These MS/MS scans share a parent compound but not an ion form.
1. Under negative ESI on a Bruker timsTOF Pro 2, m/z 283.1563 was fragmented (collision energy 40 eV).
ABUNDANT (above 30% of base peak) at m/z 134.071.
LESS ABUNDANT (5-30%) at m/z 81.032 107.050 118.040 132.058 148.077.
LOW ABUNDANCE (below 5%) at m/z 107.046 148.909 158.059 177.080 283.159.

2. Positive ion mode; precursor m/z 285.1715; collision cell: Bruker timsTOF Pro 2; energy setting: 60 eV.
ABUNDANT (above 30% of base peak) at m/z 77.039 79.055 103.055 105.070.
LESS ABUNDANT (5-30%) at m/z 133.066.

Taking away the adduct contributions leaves 284.1636 from 283.1563 as [M-H]-, 284.1642 from 285.1715 as [M+H]+.
Q: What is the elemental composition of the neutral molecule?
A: C16H20N4O
Q: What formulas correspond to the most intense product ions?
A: from the [M+H]+ precursor, 133.066 C9H9O+; 105.070 C8H9+; 103.055 C8H7+; 77.039 C6H5+
Q: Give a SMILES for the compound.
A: Cc1ccc(C(=O)N2CCCCC2c2nc[nH]n2)c(C)c1
